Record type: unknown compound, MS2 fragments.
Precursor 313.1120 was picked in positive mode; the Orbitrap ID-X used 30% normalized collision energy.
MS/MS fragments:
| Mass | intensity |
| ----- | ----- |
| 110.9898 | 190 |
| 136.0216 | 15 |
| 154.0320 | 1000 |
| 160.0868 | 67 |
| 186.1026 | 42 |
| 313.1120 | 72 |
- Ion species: [M+H]+
- Composition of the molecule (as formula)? C16H16N4OS
- Structure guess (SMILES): Cc1cc(-c2cccnc2)nn1CCNC(=O)c1ccsc1
